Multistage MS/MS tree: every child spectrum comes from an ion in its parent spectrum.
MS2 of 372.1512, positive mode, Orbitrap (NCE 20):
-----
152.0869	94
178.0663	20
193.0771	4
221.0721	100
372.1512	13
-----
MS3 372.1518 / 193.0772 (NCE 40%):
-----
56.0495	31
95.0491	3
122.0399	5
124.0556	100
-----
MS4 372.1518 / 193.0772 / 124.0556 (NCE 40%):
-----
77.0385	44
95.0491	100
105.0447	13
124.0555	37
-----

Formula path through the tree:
C20H20F2N3O2+, minus C10H10FNO gives C10H10FN2O+, minus C3H3NO gives C7H7FN+
Which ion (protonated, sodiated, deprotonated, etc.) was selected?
[M+H]+
Assigned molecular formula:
C20H19F2N3O2
Structure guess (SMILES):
O=C(NC1CCN(c2ccccc2F)C1=O)N1CCc2cc(F)ccc2C1
